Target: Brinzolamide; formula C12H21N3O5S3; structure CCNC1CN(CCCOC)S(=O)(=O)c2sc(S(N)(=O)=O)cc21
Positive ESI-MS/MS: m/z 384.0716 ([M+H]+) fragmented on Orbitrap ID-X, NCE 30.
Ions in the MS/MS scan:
46.0651 : 100 = C2H8N+
71.0491 : 9 = C4H7O+
136.0216 : 9 = C7H6NS+
137.0294 : 12 = C7H7NS+
151.0452 : 2 = C8H9NS+
162.0374 : 3
163.0451 : 39
164.0530 : 3
194.0635 : 2
195.0714 : 35
210.0587 : 14
214.9949 : 10 = C7H7N2O2S2+
217.0103 : 78 = C7H9N2O2S2+
243.0257 : 2 = C9H11N2O2S2+
258.0257 : 17 = C10H12NO3S2+
275.0521 : 6 = C10H15N2O3S2+
278.9568 : 31 = C7H7N2O4S3+
280.9724 : 35 = C7H9N2O4S3+
306.9880 : 12 = C9H11N2O4S3+
